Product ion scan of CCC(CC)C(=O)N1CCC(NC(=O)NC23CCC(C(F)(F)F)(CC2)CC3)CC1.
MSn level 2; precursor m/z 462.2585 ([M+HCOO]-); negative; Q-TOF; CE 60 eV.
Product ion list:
104.0502	40
114.0921	100 [C6H12NO-]
144.0622	81 [C7H8F2N-]
167.1187	61 [C9H15N2O-]
172.0927	27 [C9H12F2N-]
217.0936	11
